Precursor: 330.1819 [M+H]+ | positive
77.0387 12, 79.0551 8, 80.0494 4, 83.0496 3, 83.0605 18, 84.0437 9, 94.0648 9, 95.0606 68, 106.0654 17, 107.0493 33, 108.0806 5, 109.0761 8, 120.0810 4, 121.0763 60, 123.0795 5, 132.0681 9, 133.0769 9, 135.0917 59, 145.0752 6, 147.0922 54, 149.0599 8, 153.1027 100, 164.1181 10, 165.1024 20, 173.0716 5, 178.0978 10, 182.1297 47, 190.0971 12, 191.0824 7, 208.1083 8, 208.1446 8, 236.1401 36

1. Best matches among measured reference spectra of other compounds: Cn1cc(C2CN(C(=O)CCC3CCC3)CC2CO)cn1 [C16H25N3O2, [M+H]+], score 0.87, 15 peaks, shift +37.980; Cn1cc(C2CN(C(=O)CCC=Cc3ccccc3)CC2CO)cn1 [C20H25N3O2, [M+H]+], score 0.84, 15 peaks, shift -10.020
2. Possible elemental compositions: C18H23N3O3 (+2.1 ppm), C10H28ClN7OS (-5.6 ppm), C13H23F4N3O2 (+6.0 ppm); 35 CHNOPSFCl formulas within 10 ppm
3. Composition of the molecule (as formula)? C18H23N3O3
4. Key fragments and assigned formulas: 236.1401 C12H18N3O2+; 182.1297 C9H16N3O+; 153.1027 C8H13N2O+; 147.0922 C9H11N2+; 135.0917 C8H11N2+; 121.0763 C7H9N2+; 107.0493 C7H7O+; 95.0606 C5H7N2+
5. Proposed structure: Cn1cc(C2CN(C(=O)CCOc3ccccc3)CC2CO)cn1
6. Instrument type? Bruker timsTOF Pro 2
7. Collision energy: 40 eV
8. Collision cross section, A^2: 186.3
